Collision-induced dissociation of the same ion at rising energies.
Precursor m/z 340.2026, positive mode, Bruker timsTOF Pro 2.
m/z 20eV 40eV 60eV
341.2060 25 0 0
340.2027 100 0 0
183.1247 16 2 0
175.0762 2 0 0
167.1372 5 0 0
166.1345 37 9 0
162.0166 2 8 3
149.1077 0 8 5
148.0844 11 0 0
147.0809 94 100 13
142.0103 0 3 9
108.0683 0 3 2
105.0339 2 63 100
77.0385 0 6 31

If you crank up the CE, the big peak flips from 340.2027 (C20H26N3O2+) to 105.0339 (C7H5O+).
Adduct: [M+H]+
Fragments: 183.1247 C10H17NO2+, 166.1345 C9H16N3+, 147.0809 C10H11O+, 105.0339 C7H5O+, 77.0385 C6H5+
Formula: C20H25N3O2
Smiles: O=C(N1CCC(Cc2ncc[nH]2)CC1)C1(c2ccccc2)CCCO1
